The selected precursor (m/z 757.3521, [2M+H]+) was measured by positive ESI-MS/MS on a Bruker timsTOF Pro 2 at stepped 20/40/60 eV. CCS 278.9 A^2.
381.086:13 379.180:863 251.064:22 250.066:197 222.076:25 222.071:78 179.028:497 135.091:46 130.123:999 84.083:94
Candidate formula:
C18H26N4O3S
Annotate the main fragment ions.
379.180 C18H27N4O3S+, 179.028 C8H7N2OS+, 130.123 C7H16NO+
Which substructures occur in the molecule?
amide; piperidine; thiophene; pyrazole
Structure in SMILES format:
CCOC1CCN(C(=O)C(C)NC(=O)c2cc3c(C)nn(C)c3s2)CC1
Best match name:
N-[1-(4-ethoxypiperidin-1-yl)-1-oxopropan-2-yl]-1,3-dimethyl-1H-thieno[2,3-c]pyrazole-5-carboxamide
